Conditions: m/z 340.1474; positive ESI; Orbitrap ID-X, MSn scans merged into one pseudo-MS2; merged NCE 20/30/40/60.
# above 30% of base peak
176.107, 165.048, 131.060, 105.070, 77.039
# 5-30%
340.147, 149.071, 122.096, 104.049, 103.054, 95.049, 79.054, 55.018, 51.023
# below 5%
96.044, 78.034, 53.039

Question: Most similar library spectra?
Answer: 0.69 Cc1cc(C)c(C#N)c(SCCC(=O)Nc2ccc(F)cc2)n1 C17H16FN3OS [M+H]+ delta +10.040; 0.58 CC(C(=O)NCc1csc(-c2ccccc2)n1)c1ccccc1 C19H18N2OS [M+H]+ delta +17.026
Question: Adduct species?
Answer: [M+H]+
Question: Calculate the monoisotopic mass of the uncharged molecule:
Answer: 339.1405
Question: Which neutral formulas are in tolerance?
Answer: C17H23FNO3P (+0.5 ppm), C19H21N3OS (-1.2 ppm), C13H23ClF5NO (+3.8 ppm); 24 CHNOPSFCl formulas within 5 ppm
Question: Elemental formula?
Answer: C19H21N3OS
Question: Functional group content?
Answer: amide; nitrile; thioether; benzene ring; pyridine
Question: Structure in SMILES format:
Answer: Cc1cc(C)c(C#N)c(SCCC(=O)NCCc2ccccc2)n1
